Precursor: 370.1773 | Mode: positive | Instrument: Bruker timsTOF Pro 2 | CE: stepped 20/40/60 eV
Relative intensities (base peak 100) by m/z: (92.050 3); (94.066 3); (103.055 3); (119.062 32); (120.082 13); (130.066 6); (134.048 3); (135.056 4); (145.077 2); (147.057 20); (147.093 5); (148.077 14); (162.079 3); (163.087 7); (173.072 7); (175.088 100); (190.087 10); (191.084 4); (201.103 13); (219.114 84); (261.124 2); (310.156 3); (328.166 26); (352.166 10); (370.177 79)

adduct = [M+H]+
formula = C20H23N3O4
smiles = CCn1c(=O)n(CC(O)COc2ccc(NC(C)=O)cc2)c2ccccc21
